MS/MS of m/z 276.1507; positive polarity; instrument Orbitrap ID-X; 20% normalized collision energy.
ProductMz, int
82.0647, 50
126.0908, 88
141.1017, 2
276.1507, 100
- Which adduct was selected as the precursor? [M+H]+
- Formulas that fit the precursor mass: C15H18FN3O (+0.1 ppm), C7H20ClF2N7 (-0.9 ppm), C12H19F2N3O2 (-4.0 ppm), C18H17N3 (+4.3 ppm), C10H18F5N3 (+4.9 ppm); 6 CHNOPSFCl formulas within 5 ppm
- Formula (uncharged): C15H18FN3O
- Please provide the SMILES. Cc1ccc(-c2noc(CCC3CCNC3)n2)cc1F
